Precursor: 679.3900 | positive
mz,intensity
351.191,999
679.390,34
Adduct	[2M+Na]+
Neutral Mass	328.2012
Formula	C17H24N6O
Rdbe	9
Instrument	Bruker timsTOF Pro 2
Collision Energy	20/40/60 eV combined
Ccs	257.7
